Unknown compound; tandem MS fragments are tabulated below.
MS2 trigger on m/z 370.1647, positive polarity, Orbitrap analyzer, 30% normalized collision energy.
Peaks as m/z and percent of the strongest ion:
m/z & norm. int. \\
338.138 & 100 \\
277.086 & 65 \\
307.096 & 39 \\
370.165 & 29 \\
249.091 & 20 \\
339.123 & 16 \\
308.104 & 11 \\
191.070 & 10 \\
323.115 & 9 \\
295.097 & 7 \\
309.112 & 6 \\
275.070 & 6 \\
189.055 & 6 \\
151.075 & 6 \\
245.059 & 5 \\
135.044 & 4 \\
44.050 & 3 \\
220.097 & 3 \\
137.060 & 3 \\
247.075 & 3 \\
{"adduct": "[M+H]+", "neutral_losses": "CH5N (methylamine) to 339.123; CH4O (methanol) to 338.138", "formula": "C21H23NO5", "np_class": "Alkaloids; Tyrosine alkaloids", "name": "Fumaritridine", "smiles": "COc1cc2c(cc1O)C1(OC)Cc3ccc4c(c3C1N(C)CC2)OCO4", "reported_from": "Fumaria rostellata"}
